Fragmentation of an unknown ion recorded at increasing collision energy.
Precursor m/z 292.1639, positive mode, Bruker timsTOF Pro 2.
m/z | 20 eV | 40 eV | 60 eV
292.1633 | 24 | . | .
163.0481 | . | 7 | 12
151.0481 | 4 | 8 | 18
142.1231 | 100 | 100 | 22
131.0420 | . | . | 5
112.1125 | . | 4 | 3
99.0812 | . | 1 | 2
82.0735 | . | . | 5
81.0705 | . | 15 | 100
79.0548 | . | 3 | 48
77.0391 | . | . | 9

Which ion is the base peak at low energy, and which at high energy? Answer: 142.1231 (C8H16NO+) and 81.0705 (C6H9+), respectively.
1. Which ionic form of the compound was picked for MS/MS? [M+H]+
2. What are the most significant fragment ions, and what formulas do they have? 163.0481 C6H6F3N2+; 151.0481 C5H6F3N2+; 142.1231 C8H16NO+; 81.0705 C6H9+
3. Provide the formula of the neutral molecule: C13H20F3N3O
4. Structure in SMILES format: CN(Cc1nccn1CC(F)(F)F)C1CCCCC1O
5. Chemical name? 2-[methyl({[1-(2,2,2-trifluoroethyl)-1H-imidazol-2-yl]methyl})amino]cyclohexan-1-ol
